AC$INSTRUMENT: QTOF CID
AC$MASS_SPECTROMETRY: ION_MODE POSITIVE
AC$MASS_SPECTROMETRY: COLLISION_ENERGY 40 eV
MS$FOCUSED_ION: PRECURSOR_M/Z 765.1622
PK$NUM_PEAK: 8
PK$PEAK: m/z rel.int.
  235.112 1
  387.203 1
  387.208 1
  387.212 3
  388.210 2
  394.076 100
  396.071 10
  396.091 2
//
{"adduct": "[2M+Na]+", "formula": "C16H21NO5S2", "smiles": "COCCN(Cc1cccs1)S(=O)(=O)c1cc(OC)ccc1OC"}
